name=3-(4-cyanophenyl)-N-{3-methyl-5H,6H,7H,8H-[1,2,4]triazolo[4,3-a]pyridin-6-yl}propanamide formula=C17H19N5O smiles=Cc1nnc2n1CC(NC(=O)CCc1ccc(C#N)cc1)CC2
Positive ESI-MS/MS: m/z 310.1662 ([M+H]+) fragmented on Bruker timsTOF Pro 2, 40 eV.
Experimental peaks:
intense (> 30 %): 136.088 [C7H10N3+]
moderate (5–30 %): 130.066 [C9H8N+] 154.100 153.114 [C7H13N4+] 110.072 [C5H8N3+] 310.167 [C17H20N5O+] 95.061 [C5H7N2+] 124.088 [C6H10N3+]
faint (≤ 5 %): 103.055 [C8H7+] 134.072 [C7H8N3+] 78.034 [C5H4N+] 84.056 [C3H6N3+]
